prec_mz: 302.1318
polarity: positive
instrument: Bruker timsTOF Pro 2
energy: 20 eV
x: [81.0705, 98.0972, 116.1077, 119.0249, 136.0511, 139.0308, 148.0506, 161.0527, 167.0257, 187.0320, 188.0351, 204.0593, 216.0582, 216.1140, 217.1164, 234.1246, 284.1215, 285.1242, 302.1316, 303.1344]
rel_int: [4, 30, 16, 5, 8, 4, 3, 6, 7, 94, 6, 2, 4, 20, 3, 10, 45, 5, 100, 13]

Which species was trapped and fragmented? [M+H]+
Provide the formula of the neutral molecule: C13H17F2N3O3
Proposed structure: O=C(NCC1CCCC1O)Nc1ccc(OC(F)F)nc1
